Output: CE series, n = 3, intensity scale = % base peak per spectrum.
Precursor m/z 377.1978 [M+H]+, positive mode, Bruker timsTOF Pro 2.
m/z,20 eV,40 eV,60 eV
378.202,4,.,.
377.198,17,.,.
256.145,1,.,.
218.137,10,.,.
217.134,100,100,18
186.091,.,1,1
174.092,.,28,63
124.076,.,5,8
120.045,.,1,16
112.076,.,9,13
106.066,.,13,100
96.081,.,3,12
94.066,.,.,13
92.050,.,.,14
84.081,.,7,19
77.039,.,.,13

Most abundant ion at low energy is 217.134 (C13H17N2O+); at high energy it is 106.066 (C7H8N+).
{"fragments": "217.134 C13H17N2O+; 174.092 C11H12NO+; 120.045 C7H6NO+; 112.076 C6H10NO+; 106.066 C7H8N+; 96.081 C6H10N+; 94.066 C6H8N+; 92.050 C6H6N+", "formula": "C22H24N4O2", "smiles": "Cc1ccccc1-c1noc(CN2CCCC(C(=O)Nc3ccccc3)C2)n1"}
